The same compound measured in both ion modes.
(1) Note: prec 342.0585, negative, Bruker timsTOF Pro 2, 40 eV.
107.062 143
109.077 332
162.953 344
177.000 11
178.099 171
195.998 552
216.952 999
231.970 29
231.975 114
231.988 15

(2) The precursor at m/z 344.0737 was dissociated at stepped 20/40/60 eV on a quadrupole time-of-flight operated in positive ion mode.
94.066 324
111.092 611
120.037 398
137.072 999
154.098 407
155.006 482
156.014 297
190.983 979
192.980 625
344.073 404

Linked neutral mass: 343.0658 from 342.0585 as [M-H]-; 343.0664 from 344.0737 as [M+H]+
Q: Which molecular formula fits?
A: C15H16Cl2FN3O
Q: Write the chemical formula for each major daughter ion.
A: from the [M-H]- precursor, 216.952 C8H2Cl2FNO-, 195.998 C9H4ClFNO-, 178.099 C9H12N3O-, 162.953 C6H2Cl2F-, 109.077 C6H9N2-
Q: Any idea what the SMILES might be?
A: CC(NC(=O)N1CCC(C#N)CC1)c1cc(F)c(Cl)cc1Cl
